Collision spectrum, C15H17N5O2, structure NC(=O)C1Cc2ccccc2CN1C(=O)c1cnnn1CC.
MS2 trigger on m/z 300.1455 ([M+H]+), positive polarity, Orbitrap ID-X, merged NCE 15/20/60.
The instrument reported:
300.1456 = 1.00
255.1241 = 0.29
227.0925 = 0.08
199.1228 = 0.13
184.0755 = 0.02
171.0916 = 0.03
156.0806 = 0.02
154.0649 = 0.04
144.0805 = 0.15
143.0728 = 0.02
132.0805 = 0.26
130.0649 = 0.45
129.0696 = 0.03
117.0696 = 0.12
115.0540 = 0.06
103.0539 = 0.03
96.0553 = 0.03
70.0397 = 0.07
70.0284 = 0.09
69.0080 = 0.03
